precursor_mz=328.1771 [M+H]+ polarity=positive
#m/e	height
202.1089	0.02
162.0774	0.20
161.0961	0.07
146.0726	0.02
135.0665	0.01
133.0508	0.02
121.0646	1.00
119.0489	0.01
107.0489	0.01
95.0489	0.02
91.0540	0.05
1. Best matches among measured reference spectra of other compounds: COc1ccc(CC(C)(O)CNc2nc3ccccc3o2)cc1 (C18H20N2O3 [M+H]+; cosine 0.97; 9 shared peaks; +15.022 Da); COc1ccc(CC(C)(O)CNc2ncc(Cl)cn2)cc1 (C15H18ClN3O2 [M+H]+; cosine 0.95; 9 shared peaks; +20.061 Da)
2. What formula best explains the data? C17H21N5O2
3. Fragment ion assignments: 162.0774 C7H8N5+; 161.0961 C11H13O+; 121.0646 C8H9O+; 91.0540 C7H7+
4. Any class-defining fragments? 121.0646 = methoxybenzyl, 91.0540 = benzyl/tropylium
5. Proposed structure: O(C)c1ccc(CC(C)(O)CNc2ncnc3c2ncn3C)cc1
6. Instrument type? Orbitrap ID-X
7. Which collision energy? NCE 60%
